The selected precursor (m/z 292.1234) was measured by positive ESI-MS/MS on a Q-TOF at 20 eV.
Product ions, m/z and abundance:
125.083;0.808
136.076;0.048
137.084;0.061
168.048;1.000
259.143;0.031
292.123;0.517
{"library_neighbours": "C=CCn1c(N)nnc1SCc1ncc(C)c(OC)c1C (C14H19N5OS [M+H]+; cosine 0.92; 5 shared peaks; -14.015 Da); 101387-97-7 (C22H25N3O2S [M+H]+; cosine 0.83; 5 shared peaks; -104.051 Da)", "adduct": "[M+H]+", "neutral_mass": "291.1154", "candidate_formulas": "C13H17N5OS (+2.6 ppm), C12H22ClN3OS (-3.7 ppm), C11H19FN3O3P (+4.5 ppm), C10H15F2N5O3 (+6.3 ppm), C15H15F2N3O (-7.5 ppm); 26 CHNOPSFCl formulas within 10 ppm", "formula": "C13H17N5OS", "precursor_ion": "C13H18N5OS+", "smiles": "C=CCn1c(N)nnc1SCc1cc(OC)c(C)cn1"}
